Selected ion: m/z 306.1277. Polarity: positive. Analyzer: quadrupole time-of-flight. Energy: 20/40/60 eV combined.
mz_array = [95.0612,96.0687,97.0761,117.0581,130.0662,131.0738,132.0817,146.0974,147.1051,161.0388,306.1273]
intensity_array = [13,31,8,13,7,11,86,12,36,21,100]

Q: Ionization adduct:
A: [M+H]+
Q: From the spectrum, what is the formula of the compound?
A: C15H19N3O2S
Q: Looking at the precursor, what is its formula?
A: C15H20N3O2S+
Q: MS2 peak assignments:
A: 147.1051 C10H13N+; 146.0974 C10H12N+; 132.0817 C9H10N+; 96.0687 C5H8N2+; 95.0612 C5H7N2+
Q: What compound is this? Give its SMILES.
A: Cc1c(S(=O)(=O)N2c3ccccc3CC2(C)C)cnn1C
Q: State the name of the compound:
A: 1-[(1,5-dimethyl-1H-pyrazol-4-yl)sulfonyl]-2,2-dimethyl-2,3-dihydro-1H-indole
